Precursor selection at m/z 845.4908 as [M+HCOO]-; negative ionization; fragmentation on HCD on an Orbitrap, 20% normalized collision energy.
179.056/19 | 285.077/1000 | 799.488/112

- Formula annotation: C42H72O14
- Calculated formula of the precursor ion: C43H73O16-
- Identify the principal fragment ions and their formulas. 799.488 C42H71O14-
- Common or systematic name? Mogroside IIA1
- Give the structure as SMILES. CC(CCC(OC1OC(COC2OC(CO)C(O)C(O)C2O)C(O)C(O)C1O)C(C)(C)O)C1CCC2(C)C3CC=C4C(CCC(O)C4(C)C)C3(C)C(O)CC12C
